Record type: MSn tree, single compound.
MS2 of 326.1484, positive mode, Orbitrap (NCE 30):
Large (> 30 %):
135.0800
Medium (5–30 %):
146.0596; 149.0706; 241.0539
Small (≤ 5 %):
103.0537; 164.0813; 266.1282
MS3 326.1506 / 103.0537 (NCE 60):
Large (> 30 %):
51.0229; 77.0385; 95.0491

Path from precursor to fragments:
C18H20N3O3+, minus C10H13N3O3 gives C8H7+
- Name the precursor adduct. [M+H]+
- Formula: C18H19N3O3
- Compound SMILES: COC(C)(c1ccccc1)c1nc(-c2ccc(C)n(C)c2=O)no1
